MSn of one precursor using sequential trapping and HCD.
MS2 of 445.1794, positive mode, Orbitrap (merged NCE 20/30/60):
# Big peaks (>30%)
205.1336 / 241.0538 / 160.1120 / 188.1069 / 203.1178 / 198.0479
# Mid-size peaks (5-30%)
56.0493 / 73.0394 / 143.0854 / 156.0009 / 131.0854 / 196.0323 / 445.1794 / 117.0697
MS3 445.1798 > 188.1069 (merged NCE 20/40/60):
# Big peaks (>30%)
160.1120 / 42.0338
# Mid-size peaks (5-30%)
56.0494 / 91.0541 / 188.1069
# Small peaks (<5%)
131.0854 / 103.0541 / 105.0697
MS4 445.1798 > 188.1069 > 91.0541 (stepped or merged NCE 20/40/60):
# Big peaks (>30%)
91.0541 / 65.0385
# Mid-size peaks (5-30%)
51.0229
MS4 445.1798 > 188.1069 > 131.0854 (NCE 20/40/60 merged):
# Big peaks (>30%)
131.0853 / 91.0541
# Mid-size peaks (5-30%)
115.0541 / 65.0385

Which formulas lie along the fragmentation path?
C23H27ClFN4O2+ -(C11H13ClFN3O)-> C12H14NO+ -(C5H7NO)-> C7H7+
C23H27ClFN4O2+ -(C11H13ClFN3O)-> C12H14NO+ -(C2H3NO)-> C10H11+
- What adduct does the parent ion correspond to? [M+H]+
- Empirical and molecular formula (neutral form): C23H26ClFN4O2
- Which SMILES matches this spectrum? NC(=O)C1(c2ccccc2)CCN(C(=O)NC2CCN(c3ccc(Cl)c(F)c3)C2)CC1
